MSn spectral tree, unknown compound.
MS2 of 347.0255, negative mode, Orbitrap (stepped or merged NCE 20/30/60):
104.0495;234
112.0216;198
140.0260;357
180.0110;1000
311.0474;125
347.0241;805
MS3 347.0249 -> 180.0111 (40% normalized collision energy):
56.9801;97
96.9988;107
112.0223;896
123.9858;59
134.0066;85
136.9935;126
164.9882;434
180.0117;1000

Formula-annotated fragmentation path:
C16H12ClN2O3S- -(C8H6ClNO)-> C8H6NO2S-
Adduct: [M-H]-
Which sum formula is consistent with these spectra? C16H13ClN2O3S
Structure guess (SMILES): Cc1ccc(NC(=O)c2c(O)c3sccc3n(C)c2=O)c(Cl)c1
